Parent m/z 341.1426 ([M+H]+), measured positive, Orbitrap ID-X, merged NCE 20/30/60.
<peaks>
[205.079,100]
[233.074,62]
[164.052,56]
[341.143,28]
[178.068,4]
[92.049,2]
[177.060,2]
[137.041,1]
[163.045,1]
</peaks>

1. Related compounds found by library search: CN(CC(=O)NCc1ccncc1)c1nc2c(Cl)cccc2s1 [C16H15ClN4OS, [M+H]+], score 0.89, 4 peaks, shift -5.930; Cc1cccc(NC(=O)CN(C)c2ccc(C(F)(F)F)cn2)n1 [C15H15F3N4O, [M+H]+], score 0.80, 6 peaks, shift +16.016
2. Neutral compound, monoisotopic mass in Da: 340.1358
3. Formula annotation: C18H20N4OS
4. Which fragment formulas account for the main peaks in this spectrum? 233.074 C12H13N2OS+; 205.079 C11H13N2S+; 164.052 C9H10NS+
5. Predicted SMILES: Cc1ccc(C)c2sc(N(C)CC(=O)NCc3cccnc3)nc12
